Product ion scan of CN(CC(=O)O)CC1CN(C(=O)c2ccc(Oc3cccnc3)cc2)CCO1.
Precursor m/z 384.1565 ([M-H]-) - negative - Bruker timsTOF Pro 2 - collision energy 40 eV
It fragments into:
strong (>30%): 170.0622 255.0776 257.0932
medium (5-30%): 88.0421 94.0304 214.0503 227.0829 239.0822
weak (<5%): 384.1515
